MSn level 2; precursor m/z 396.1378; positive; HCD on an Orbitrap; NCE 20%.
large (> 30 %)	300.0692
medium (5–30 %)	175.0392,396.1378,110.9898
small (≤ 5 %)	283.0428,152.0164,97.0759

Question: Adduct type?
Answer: [M+H]+
Question: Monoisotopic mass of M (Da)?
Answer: 395.1304
Question: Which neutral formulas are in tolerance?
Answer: C21H21N3O3S (+0.4 ppm), C15H26ClF4NO2S (-0.9 ppm), C14H18FN9O2S (+4.3 ppm); 71 CHNOPSFCl formulas within 5 ppm
Question: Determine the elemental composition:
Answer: C21H21N3O3S
Question: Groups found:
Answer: amide, methoxy, benzene ring, furan, thiophene, pyrazole
Question: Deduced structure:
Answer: COc1cccc2cc(C(=O)NCC(c3ccsc3)n3nc(C)cc3C)oc12
